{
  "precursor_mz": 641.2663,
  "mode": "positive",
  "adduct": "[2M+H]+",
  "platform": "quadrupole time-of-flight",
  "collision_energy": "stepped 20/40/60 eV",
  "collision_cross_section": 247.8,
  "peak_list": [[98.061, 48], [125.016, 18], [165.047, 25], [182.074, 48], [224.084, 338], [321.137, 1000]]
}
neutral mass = 320.1292
formula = C17H21ClN2O2
fragments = 321.137 C17H22ClN2O2+, 224.084 C12H15ClNO+, 182.074 C10H13ClN+, 98.061 C5H8NO+
groups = amide, lactam, benzene ring, aryl chloride
smiles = O=C1CCCC(CC(=O)N2CC(Cc3ccccc3Cl)C2)N1
